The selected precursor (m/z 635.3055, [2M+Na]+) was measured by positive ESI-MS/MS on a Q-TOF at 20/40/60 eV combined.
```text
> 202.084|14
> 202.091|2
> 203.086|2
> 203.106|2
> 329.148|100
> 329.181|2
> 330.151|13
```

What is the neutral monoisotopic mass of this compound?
306.1580
Formula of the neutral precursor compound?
C16H22N2O4
Which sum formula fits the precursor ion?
C32H44N4NaO8+
Annotate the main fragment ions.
329.148 C16H22N2NaO4+
What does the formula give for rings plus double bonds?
7
Which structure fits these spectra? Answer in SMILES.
CC(C)(C)c1ccc(C(=O)N2CCOCC2CC(=O)O)nc1
Identified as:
2-[4-(5-tert-butylpyridine-2-carbonyl)morpholin-3-yl]acetic acid
